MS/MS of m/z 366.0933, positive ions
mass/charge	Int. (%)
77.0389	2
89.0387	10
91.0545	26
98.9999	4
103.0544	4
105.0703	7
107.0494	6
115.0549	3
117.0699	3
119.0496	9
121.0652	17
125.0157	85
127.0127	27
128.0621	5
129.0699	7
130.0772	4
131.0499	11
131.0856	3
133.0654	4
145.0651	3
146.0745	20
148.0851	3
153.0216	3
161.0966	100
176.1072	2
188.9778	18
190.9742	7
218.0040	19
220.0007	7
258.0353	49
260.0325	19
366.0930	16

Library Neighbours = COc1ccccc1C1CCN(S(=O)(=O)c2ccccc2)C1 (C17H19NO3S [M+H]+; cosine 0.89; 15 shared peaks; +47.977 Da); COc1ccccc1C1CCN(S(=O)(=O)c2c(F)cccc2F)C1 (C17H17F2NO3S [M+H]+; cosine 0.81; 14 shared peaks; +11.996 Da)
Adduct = [M+H]+
Formula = C18H20ClNO3S
Fragments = 258.0353 C11H13ClNO2S+, 161.0966 C11H13O+, 125.0157 C7H6Cl+
Groups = methoxy, sulfonamide, benzene ring, pyrrolidine, aryl chloride
Smiles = COc1ccccc1C1CCN(S(=O)(=O)c2cc(Cl)ccc2C)C1
Instrument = Bruker timsTOF Pro 2
Collision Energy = stepped 20/40/60 eV
Ccs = 176.4
